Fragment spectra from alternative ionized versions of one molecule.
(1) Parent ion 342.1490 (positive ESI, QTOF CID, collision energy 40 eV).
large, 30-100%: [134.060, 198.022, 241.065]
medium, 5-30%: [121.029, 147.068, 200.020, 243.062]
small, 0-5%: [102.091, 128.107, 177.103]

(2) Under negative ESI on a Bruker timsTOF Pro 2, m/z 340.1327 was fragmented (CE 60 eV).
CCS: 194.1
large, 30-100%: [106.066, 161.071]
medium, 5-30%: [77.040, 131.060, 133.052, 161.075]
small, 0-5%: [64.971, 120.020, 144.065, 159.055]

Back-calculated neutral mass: 341.1417 from 342.1490 as [M+H]+, 341.1400 from 340.1327 as [M-H]-.
Predicted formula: C15H23N3O4S. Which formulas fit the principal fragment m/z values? from the [M-H]- precursor, 161.071 C9H9N2O-; 159.055 C9H7N2O-; 131.060 C8H7N2-; 106.066 C7H8N-; 77.040 C6H5-. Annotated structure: CC1CN(CCNC(=O)c2ccc(S(=O)(=O)NC)cc2)CCO1. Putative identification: N-[2-(2-methylmorpholin-4-yl)ethyl]-4-(methylsulfamoyl)benzamide.
